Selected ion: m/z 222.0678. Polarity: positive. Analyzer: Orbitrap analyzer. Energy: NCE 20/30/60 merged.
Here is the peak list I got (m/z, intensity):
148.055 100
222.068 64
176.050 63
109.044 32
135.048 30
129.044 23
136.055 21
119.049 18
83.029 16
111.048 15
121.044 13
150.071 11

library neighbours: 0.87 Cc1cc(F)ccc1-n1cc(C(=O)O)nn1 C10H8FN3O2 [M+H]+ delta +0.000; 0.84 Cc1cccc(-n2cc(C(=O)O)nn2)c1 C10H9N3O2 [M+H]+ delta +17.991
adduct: [M+H]+
neutral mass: 221.0601
candidate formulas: C11H12NO2P (-0.2 ppm), C12H12ClNO (-1.0 ppm), C10H8FN3O2 (+2.1 ppm), C7H9F2N3O3 (-3.0 ppm), C7H12ClF4N (+4.9 ppm); 6 CHNOPSFCl formulas within 5 ppm
formula: C10H8FN3O2
fragments: 109.044 C7H6F+
name: 1-(3-fluoro-5-methylphenyl)-1H-1,2,3-triazole-4-carboxylic acid
smiles: Cc1cc(F)cc(-n2cc(C(=O)O)nn2)c1
